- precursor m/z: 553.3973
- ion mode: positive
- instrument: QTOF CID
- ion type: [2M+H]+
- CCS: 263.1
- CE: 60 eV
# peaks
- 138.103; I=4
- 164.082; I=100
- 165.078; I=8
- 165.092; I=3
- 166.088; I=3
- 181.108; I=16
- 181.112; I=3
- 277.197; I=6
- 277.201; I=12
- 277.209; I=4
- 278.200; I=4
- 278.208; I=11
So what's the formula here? C15H24N4O. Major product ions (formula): 277.201 C15H25N4O+, 181.108 C8H13N4O+, 164.082 C8H10N3O+. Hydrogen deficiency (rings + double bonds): 6. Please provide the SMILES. C1CC(C)CCC1NC(=O)c1cc(C2CCNC2)n[nH]1.
